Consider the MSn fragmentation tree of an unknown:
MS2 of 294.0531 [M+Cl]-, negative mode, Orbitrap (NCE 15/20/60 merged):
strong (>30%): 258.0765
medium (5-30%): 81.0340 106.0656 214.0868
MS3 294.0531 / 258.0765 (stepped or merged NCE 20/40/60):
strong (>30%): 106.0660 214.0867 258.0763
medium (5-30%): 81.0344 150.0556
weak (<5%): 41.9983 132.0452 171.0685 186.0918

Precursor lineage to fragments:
C14H13ClNO4-, minus ClH gives C14H12NO4-
Formula	C14H13NO4
Smiles	Cc1cc(NC(=O)c2ccoc2C)ccc1C(=O)O
